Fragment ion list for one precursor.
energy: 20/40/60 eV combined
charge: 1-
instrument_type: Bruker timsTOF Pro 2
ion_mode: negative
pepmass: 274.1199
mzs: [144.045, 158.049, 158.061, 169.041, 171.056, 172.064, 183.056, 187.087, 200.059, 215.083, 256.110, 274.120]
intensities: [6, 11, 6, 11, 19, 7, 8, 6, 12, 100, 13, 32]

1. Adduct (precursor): [M-H]-
2. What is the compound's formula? C14H17N3O3
3. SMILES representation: CNC(=O)C(O)CNc1ccnc2ccc(OC)cc12
4. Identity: 2-hydroxy-3-[(6-methoxyquinolin-4-yl)amino]-N-methylpropanamide
